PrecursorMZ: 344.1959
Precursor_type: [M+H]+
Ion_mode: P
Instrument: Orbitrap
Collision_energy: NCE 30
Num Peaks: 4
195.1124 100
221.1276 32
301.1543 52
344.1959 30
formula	C19H25N3O3
smiles	COc1ccccc1N1CCN(C(=O)c2nc(C(C)C)oc2C)CC1
name	1-(2-METHOXYPHENYL)-4-[5-METHYL-2-(PROPAN-2-YL)-1,3-OXAZOLE-4-CARBONYL]PIPERAZINE
